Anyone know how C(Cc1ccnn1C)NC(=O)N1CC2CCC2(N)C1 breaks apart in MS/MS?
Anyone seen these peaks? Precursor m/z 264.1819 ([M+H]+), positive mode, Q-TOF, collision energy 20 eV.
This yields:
strong (>30%): 96.082 [C6H10N+] 97.041 [C4H5N2O+] 113.108 [C6H13N2+] 139.088 [C7H11N2O+] 264.183 [C13H22N5O+]
medium (5-30%): 79.055 [C6H7+] 109.077 [C6H9N2+] 126.104 [C6H12N3+] 152.083 [C7H10N3O+] 247.156 [C13H19N4O+]
weak (<5%): 85.041 [C3H5N2O+] 156.115 [C7H14N3O+]
